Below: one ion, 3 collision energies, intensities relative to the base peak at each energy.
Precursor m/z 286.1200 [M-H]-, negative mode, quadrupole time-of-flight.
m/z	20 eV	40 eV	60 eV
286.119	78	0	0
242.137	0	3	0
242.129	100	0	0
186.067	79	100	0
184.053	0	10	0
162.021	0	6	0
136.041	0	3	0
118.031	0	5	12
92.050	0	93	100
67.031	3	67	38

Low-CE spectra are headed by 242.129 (C14H16N3O-); high-CE spectra are headed by 92.050 (C6H6N-).
Which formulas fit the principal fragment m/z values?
242.129 C14H16N3O-, 186.067 C10H8N3O-, 118.031 C7H4NO-, 92.050 C6H6N-, 67.031 C3H3N2-
Best-fit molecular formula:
C15H17N3O3
Structure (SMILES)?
CC(C)(C)n1cc(C(=O)Nc2ccc(C(=O)O)cc2)cn1
